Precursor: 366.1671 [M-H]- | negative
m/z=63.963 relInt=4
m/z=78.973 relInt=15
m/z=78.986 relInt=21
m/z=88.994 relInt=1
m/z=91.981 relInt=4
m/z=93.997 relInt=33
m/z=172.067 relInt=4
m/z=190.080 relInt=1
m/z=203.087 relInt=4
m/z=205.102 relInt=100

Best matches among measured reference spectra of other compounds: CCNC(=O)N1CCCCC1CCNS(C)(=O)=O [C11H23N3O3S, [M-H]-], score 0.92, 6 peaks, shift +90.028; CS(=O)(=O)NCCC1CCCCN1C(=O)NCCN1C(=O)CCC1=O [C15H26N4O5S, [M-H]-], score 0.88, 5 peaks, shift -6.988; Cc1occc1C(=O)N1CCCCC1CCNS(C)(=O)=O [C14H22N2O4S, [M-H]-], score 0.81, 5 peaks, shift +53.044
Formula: C15H27F2N3O3S
Annotated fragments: 205.102 C8H17N2O2S-, 93.997 CH4NO2S-, 78.986 CH3O2S-
functional_groups: sulfonamide, urea, piperidine
Report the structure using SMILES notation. CS(=O)(=O)NCCC1CCCCN1C(=O)NC1CCC(F)(F)CC1
Identified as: N-(4,4-difluorocyclohexyl)-2-(2-methanesulfonamidoethyl)piperidine-1-carboxamide
Which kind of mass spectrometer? Bruker timsTOF Pro 2
Collision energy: 60 eV
CCS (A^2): 181.3
